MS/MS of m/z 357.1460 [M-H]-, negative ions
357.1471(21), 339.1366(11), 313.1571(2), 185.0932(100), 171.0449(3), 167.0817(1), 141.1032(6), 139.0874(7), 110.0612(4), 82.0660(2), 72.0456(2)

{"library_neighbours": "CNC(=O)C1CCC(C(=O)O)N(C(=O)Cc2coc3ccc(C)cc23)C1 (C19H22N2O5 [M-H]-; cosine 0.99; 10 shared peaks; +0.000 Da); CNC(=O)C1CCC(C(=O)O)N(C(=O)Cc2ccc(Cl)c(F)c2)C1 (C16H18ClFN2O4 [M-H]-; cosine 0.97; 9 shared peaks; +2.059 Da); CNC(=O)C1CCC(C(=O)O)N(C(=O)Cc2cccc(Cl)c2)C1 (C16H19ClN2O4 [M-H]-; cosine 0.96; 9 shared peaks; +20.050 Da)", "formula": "C19H22N2O5", "fragments": "339.1366 C19H19N2O4-, 185.0932 C8H13N2O3-, 139.0874 C7H11N2O-", "neutral_losses": "H2O (water) to 339.1366", "groups": "carboxylic acid; amide; benzene ring; piperidine; furan", "smiles": "O=C(O)C1CCC(C(=O)NC)CN1C(=O)Cc1coc2cc(C)ccc12", "instrument": "Bruker timsTOF Pro 2", "collision_energy": "20/40/60 eV combined", "ccs": "187.6"}
